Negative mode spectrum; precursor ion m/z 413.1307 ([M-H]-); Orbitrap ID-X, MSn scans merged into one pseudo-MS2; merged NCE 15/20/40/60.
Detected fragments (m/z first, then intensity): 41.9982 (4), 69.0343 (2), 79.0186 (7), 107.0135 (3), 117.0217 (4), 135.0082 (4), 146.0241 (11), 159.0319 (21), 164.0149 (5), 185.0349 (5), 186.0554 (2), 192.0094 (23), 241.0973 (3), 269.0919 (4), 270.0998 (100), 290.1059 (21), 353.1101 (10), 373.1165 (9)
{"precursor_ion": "C17H19F6N2O3-", "diagnostic_ions": "41.9982 = cyanate", "formula": "C17H20F6N2O3", "rdbe": "6", "class": "Benzenoids > Benzene and substituted derivatives > Benzoic acids and derivatives", "name": "flecainide", "smiles": "c1cc(OCC(F)(F)F)c(C(=O)NCC2CCCCN2)cc1OCC(F)(F)F"}
